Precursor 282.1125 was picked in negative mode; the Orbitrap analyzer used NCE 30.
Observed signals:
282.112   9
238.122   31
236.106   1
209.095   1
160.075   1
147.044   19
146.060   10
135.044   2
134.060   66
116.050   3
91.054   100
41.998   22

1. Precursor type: [M-H]-
2. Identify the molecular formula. C17H17NO3
3. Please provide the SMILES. c1ccccc1CC(NC(=O)c1ccc(C)cc1)C(=O)O
